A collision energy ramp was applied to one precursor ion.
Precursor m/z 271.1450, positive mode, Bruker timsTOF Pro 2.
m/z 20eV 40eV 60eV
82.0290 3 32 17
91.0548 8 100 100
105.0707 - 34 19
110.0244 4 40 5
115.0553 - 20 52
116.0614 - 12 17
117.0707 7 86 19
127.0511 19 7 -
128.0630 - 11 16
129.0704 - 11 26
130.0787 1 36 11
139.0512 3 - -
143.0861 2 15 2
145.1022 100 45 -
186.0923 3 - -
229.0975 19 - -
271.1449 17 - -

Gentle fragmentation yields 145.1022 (C11H13+) as the main ion, while stronger fragmentation makes 91.0548 (C7H7+) the main ion.
ADDUCT	[M+H]+
FRAGMENTS	229.0975 C13H13N2O2+; 145.1022 C11H13+; 143.0861 C11H11+; 130.0787 C10H10+; 129.0704 C10H9+; 128.0630 C10H8+; 127.0511 C5H7N2O2+; 117.0707 C9H9+
FORMULA	C16H18N2O2
SMILES	c1ccc(CC(NC(=O)c2cc(C)no2)C2CC2)cc1
NAME	N-(1-cyclopropyl-2-phenylethyl)-3-methyl-1,2-oxazole-5-carboxamide
